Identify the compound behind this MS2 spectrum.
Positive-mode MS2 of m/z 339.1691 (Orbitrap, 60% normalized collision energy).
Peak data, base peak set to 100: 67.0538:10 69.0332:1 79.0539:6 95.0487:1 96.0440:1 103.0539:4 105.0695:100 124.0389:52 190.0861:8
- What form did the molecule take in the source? [M+H]+
- Determine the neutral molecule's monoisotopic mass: 338.1630
- Write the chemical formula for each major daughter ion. 190.0861 C11H12NO2+, 124.0389 C6H6NO2+, 105.0695 C8H9+, 103.0539 C8H7+, 79.0539 C6H7+, 67.0538 C5H7+
- Assign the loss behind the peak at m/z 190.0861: C9H11NO
- Formula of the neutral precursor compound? C20H22N2O3
- Proposed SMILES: CC(NC(=O)C(C)N1C(=O)C2C3C=CC(C3)C2C1=O)c1ccccc1
